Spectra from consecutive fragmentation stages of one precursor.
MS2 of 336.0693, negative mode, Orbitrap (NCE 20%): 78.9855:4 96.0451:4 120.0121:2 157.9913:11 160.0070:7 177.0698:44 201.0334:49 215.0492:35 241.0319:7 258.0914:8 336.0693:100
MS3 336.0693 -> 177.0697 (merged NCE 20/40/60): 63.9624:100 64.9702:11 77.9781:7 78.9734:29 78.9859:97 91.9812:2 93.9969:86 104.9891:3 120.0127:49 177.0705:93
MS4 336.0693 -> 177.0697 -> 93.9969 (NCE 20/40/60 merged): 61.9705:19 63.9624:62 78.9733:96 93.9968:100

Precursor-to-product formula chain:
C11H18N3O5S2- -(C5H5NO3S)-> C6H13N2O2S- -(C5H9N)-> CH4NO2S-
adduct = [M-H]-
formula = C11H19N3O5S2
smiles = Cc1cc(CS(=O)(=O)N2CCN(S(C)(=O)=O)C(C)C2)on1
